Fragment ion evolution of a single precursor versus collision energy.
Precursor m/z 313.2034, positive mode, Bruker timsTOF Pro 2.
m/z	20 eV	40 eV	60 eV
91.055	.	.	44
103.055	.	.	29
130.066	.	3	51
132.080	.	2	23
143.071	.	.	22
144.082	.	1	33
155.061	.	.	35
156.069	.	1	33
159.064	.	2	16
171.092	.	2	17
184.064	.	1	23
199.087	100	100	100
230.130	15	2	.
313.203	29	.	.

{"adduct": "[M+H]+", "fragments": "230.130 C13H16N3O+; 199.087 C12H11N2O+; 184.064 C11H8N2O+; 171.092 C11H11N2+; 156.069 C10H8N2+; 155.061 C10H7N2+; 91.055 C7H7+", "formula": "C18H24N4O", "smiles": "c1cccc(-n2ncc(C(=O)N(C)C3CCNCC3)c2C)c1C", "name": "N,5-dimethyl-1-(2-methylphenyl)-N-(piperidin-4-yl)-1H-pyrazole-4-carboxamide"}
